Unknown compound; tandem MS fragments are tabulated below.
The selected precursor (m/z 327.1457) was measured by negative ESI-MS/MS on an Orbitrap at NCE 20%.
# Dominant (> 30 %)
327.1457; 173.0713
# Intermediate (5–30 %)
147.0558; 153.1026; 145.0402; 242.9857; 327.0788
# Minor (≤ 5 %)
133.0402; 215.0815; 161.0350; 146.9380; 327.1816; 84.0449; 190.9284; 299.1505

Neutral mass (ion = [M-H]-): 327.1457 + 1.0073 = 328.1530 Da.
Exam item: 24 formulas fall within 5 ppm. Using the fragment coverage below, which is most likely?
C12H21ClN8O +0.9 ppm, 86%
C11H21N8O2P +1.4 ppm, 91%
C17H20N4O3 -1.7 ppm, 93%
C10H17FN10O2 +3.0 ppm, 91%
C10H20N10OS -3.8 ppm, 87%
Top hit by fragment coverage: C17H20N4O3 [-1.7 ppm, RDBE 10]
Product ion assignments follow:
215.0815 C12H11N2O2-, loss of C5H8N2O
173.0713 C10H9N2O-, loss of C7H10N2O2
161.0350 C8H5N2O2-, loss of C9H14N2O
153.1026 C8H13N2O-, loss of C9H6N2O2
147.0558 C8H7N2O-, loss of C9H12N2O2
145.0402 C8H5N2O-, loss of C9H14N2O2
133.0402 C7H5N2O-, loss of C10H14N2O2
Final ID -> O=C1CC(C(=O)N2CCN(C(=O)C3CC3)CC2)c2cccnc2N1 | C17H20N4O3
